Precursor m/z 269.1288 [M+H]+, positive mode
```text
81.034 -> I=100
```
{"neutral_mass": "268.1212", "candidate_formulas": "C8H18ClFN6O (+0.2 ppm), C9H16N8S (-1.3 ppm), C16H16N2O2 (+1.3 ppm), C15H21ClO2 (-5.5 ppm), C8H21ClN6S (-8.1 ppm); 20 CHNOPSFCl formulas within 10 ppm", "formula": "C16H16N2O2", "precursor_ion": "C16H17N2O2+", "fragments": "81.034 C5H5O+", "smiles": "CN(Cc1ccco1)C(=O)CCc1ccc(C#N)cc1", "instrument": "Bruker timsTOF Pro 2", "collision_energy": "20/40/60 eV combined", "ccs": "165.7"}
